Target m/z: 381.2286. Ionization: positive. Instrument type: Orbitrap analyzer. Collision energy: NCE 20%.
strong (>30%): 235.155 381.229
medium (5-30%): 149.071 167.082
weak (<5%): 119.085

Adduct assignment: [M+H]+. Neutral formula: C22H28N4O2. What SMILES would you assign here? CCC(C(=O)N1CCN(C(=O)c2cc3n(n2)CCCC3)CC1)c1ccccc1.
